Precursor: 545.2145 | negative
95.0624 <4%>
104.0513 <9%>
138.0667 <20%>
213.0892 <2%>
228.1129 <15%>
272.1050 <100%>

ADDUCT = [2M-H]-
FORMULA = C14H15N3O3
GROUPS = carboxylic acid, amide, benzene ring, pyrazole
SMILES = C(=O)(NCc1cccc(C(=O)O)c1)c1cc(C)nn1C
INSTRUMENT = Bruker timsTOF Pro 2
COLLISION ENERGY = stepped 20/40/60 eV
CCS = 231.4
